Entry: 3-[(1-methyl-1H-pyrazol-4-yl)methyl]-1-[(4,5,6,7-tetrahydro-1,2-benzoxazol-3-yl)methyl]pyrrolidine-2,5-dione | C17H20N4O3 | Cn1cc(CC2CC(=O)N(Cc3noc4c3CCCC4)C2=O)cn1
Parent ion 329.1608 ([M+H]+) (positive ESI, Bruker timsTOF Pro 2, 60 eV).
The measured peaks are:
m/z 77.039:51 / 79.055:32 / 80.050:87 C5H6N+ / 81.070:39 / 91.055:74 / 92.052:28 C6H6N+ / 93.058:58 C6H7N+ / 94.065:134 C6H8N+ / 95.061:999 C5H7N2+ / 105.045:34 C6H5N2+ / 106.053:23 C6H6N2+ / 108.081:46 C7H10N+ / 121.077:188 C7H9N2+ / 123.092:52 C7H11N2+ / 136.076:44 C8H10NO+ / 149.071:105 C8H9N2O+
